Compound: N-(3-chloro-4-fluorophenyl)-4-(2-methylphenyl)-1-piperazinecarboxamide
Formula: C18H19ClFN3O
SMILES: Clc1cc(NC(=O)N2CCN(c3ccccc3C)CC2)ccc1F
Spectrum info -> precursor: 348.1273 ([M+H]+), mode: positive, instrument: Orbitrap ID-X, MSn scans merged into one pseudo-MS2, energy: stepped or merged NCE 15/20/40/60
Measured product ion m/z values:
m/z 44.049, 6.3 / 65.038, 8.3 / 91.054, 16.0 / 106.065, 3.2 / 117.057, 3.4 / 118.065, 14.1 / 119.073, 21.0 / 120.081, 5.3 / 132.081, 4.5 / 134.096, 50.5 / 175.123, 2.6 / 177.139, 100.0 / 348.124, 2.2
